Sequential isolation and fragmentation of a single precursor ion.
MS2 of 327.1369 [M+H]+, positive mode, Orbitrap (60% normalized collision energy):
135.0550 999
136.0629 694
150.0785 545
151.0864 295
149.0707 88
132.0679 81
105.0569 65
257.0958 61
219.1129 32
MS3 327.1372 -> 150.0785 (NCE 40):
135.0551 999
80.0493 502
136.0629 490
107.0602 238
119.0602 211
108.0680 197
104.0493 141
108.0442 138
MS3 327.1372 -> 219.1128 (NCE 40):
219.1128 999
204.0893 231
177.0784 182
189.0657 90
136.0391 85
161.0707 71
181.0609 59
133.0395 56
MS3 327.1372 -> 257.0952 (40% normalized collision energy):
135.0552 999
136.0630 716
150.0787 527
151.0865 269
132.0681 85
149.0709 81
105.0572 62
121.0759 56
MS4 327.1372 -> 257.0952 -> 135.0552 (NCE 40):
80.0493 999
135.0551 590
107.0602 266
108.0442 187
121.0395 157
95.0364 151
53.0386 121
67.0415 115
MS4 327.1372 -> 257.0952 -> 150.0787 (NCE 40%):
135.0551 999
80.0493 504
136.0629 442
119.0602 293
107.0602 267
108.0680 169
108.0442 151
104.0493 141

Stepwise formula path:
C15H23N2O4S+ -(C7H13O3S)-> C8H10N2O+
C15H23N2O4S+ -(C3H8O2S)-> C12H15N2O2+
C15H23N2O4S+ -(C4H6O)-> C11H17N2O3S+ -(C4H10O2S)-> C7H7N2O+
C15H23N2O4S+ -(C4H6O)-> C11H17N2O3S+ -(C3H7O2S)-> C8H10N2O+
1. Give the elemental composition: C15H22N2O4S
2. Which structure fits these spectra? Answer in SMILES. S(=O)(=O)(Nc1ccc2c(c1)OCC(C)(C)C(=O)N2C)C(C)C
